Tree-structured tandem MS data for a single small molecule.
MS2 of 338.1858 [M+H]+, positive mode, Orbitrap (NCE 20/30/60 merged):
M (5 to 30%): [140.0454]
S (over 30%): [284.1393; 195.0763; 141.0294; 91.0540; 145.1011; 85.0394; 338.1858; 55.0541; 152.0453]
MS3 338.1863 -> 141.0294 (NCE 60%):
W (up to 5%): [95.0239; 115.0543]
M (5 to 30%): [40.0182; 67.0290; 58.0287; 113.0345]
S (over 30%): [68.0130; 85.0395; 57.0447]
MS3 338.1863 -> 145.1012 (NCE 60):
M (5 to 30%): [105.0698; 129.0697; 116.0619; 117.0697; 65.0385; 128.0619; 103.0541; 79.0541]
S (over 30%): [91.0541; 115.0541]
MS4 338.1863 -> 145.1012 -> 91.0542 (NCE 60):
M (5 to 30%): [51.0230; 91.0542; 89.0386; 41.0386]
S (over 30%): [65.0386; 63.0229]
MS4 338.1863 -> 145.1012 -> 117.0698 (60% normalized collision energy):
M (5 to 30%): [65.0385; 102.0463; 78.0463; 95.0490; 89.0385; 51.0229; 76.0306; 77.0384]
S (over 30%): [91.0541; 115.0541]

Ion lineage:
C20H24N3O2+ -(C9H11N3O2)-> C11H13+ -(C4H6)-> C7H7+
C20H24N3O2+ -(C9H11N3O2)-> C11H13+ -(C2H4)-> C9H9+
Formula: C20H23N3O2
Smiles: O=C(c1cnc(OCC2CC2)cn1)N1CCCC1Cc1ccccc1
